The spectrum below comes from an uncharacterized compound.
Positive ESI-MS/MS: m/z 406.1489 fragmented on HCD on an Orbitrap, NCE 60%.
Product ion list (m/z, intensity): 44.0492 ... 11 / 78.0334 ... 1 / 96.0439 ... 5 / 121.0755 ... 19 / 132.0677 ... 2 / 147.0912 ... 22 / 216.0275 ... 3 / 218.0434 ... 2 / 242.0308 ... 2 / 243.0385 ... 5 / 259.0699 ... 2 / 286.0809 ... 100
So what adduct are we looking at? [M+H]+. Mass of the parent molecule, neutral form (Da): 405.1423. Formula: C22H20FN5S. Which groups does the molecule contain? aniline nitrogen; benzene ring; pyridine; piperazine; thiophene; pyrimidine; aryl fluoride. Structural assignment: Cc1sc2ncnc(N3CCN(c4ccccn4)CC3)c2c1-c1ccc(F)cc1.
